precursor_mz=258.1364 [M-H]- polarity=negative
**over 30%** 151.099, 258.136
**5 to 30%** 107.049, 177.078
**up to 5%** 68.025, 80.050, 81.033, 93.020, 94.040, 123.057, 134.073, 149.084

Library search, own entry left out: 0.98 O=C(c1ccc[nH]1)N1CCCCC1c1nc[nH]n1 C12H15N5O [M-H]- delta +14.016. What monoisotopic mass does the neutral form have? 259.1433. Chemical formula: C13H17N5O. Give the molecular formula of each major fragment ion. 177.078 C8H9N4O-, 151.099 C7H11N4-, 134.073 C7H8N3-, 123.057 C6H7N2O-. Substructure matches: amide; piperidine. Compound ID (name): 1-(3-methyl-1H-pyrrole-2-carbonyl)-2-(1H-1,2,4-triazol-3-yl)piperidine. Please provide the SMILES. Cc1cc[nH]c1C(=O)N1CCCCC1c1nc[nH]n1. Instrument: Bruker timsTOF Pro 2. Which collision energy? stepped 20/40/60 eV. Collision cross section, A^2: 160.2.
